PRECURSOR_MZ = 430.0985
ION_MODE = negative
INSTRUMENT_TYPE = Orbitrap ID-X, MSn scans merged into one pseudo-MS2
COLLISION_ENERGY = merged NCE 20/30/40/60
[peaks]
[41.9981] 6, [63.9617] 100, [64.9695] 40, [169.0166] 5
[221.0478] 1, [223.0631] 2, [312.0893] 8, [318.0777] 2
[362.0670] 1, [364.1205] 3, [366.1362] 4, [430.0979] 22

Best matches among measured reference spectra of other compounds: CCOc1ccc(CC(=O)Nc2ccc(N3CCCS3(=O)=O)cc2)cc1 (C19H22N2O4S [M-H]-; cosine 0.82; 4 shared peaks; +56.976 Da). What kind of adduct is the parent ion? [M-H]-. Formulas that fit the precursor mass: C12H21ClF2N7O4P (+2.0 ppm), C21H22ClN3O3S (-2.9 ppm), C20H14FN9S (-4.4 ppm); 123 CHNOPSFCl formulas within 5 ppm. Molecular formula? C21H22ClN3O3S. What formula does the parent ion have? C21H21ClN3O3S-. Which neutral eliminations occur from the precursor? O2S (sulfur dioxide) to 366.1362. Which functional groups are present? amide, aniline nitrogen, sulfonamide, benzene ring, indole, aryl chloride. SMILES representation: O=C(NCCc1c[nH]c2ccccc12)c1ccc(Cl)c(N2CCCCS2(=O)=O)c1.
